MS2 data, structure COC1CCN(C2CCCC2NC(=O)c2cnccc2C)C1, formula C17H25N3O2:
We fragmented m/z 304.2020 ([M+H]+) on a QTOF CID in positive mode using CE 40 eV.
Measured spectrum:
120.0450 (100, C7H6NO+), 137.0717 (61, C7H9N2O+), 203.1190 (27, C12H15N2O+), 92.0501 (27, C6H6N+), 94.0657 (3, C6H8N+), 168.1392 (3, C10H18NO+), 136.1126 (3, C9H14N+)
